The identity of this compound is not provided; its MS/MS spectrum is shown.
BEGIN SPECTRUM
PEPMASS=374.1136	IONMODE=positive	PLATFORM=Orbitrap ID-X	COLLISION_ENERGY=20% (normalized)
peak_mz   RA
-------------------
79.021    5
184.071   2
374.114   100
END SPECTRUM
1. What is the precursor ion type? [M+H]+
2. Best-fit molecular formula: C21H15N3O4
3. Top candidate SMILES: c1cccc(O)c1-c1nc(-c2ccccc2O)n(-c2ccc(C(=O)O)cc2)n1
4. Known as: Deferasirox
